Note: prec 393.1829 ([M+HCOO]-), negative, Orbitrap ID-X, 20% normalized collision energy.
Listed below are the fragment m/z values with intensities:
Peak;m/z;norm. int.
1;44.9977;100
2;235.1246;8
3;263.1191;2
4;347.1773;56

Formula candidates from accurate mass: C19H25FN2O3 (-0.6 ppm), C16H26F2N2O4 (-3.9 ppm), C19H28ClF3 (+4.4 ppm); 22 CHNOPSFCl formulas within 5 ppm
Deduce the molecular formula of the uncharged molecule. C19H25FN2O3
Determine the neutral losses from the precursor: CH2O2 (formic acid from the adduct) to 347.1773
What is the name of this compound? N-[(4-fluorophenyl)methyl]-1-(1-hydroxycyclopentanecarbonyl)piperidine-4-carboxamide
Give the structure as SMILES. O=C(NCc1ccc(F)cc1)C1CCN(C(=O)C2(O)CCCC2)CC1
